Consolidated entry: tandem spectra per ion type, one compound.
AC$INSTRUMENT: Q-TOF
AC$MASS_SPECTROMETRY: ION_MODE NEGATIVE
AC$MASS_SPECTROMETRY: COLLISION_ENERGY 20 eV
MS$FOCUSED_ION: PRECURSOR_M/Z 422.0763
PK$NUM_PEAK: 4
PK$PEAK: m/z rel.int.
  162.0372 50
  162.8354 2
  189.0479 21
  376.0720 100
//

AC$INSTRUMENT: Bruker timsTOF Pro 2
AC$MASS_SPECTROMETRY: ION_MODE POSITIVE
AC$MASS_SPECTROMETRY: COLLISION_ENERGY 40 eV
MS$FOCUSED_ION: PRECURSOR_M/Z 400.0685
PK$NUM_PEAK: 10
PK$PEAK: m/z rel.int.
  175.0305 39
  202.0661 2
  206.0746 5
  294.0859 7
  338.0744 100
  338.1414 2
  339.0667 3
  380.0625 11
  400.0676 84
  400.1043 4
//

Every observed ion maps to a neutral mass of 377.0781 from 422.0763 as [M+HCOO]-; 377.0793 from 400.0685 as [M+Na]+.
Formula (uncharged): C18H11F4N3O2. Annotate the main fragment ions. from the [M+Na]+ precursor, 380.0625 C18H10F3N3NaO2+, 338.0744 C18H10F2N3O2+. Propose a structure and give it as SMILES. O=C(Nc1ccccc1C(F)(F)F)c1nn(-c2ccc(F)cc2)ccc1=O.
